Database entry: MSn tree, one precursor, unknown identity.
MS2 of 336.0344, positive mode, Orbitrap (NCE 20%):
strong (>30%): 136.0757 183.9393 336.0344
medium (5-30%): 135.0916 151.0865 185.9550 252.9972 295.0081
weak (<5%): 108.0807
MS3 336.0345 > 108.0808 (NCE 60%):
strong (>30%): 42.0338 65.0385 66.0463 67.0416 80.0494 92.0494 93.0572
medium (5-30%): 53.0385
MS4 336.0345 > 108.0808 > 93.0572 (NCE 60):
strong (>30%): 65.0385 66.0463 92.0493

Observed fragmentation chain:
C14H15BrN3O2+ -(C7H5BrN2O2)-> C7H10N+ -(CH3)-> C6H7N+
1. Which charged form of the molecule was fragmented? [M+H]+
2. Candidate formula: C14H14BrN3O2
3. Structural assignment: Cc1cc(C2CCCN2C(=O)c2cncc(Br)c2)on1
